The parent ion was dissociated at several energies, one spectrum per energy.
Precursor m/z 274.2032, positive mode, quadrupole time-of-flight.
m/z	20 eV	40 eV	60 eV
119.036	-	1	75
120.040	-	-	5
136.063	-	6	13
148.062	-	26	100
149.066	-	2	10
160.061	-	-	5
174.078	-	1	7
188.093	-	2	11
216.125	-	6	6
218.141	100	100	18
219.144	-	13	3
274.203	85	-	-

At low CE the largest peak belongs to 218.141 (C11H16N5+); by high CE, 148.062 (C6H6N5+) is largest.
Ion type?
[M+H]+
Peak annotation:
218.141 C11H16N5+, 188.093 C9H10N5+, 148.062 C6H6N5+, 119.036 C5H3N4+
Suggest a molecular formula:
C15H23N5
Q: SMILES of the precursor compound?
CC1CCN(c2ncnc3c2cnn3C(C)(C)C)CC1
